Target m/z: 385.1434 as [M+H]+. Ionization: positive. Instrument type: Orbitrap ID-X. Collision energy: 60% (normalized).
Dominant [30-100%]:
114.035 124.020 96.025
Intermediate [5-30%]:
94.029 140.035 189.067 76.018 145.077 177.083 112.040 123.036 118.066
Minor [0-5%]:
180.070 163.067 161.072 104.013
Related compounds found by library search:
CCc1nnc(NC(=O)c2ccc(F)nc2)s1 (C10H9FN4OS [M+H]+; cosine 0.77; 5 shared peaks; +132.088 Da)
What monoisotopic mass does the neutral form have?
384.1346
Neutral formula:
C18H17FN6O3
RDBE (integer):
13
Annotated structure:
CCN(CCc1cn(-c2cncc(C(=O)O)c2)nn1)C(=O)c1cncc(F)c1
